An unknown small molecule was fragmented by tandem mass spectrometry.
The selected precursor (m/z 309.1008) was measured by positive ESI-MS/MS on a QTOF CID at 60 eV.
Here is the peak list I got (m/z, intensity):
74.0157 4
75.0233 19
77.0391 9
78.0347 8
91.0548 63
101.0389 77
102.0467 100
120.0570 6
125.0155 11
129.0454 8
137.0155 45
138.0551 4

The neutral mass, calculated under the [M+H]+ assumption, is 309.1008 - 1.0073 = 308.0935 Da.
Q: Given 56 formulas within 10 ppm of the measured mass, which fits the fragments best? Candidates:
C15H17ClN2O3 +2.4 ppm, 100%
C14H17N2O4P +3.0 ppm, 100%
C11H10F2N8O -3.4 ppm, 100%
C13H13FN4O4 +4.7 ppm, 100%
C13H14ClFN6 -5.6 ppm, 100%
While C15H17ClN2O3 and C14H17N2O4P explain an equal share of the peaks, the assignment goes to C15H17ClN2O3 (+2.4 ppm, RDBE 8).
Formulas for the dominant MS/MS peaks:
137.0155 C8H6Cl+, loss of C7H12N2O3
102.0467 C8H6+, loss of C7H12ClN2O3
101.0389 C8H5+, loss of C7H13ClN2O3
91.0548 C7H7+, loss of C8H11ClN2O3; benzyl/tropylium
75.0233 C6H3+, loss of C9H15ClN2O3
Fragment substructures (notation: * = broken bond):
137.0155 *CC(*)c1cccc(Cl)c1
75.0233 *c1cccc(*)c1
Pretty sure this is OCC(NCc1noc2c1COCC2)c1cccc(Cl)c1 - formula checks out as C15H17ClN2O3.
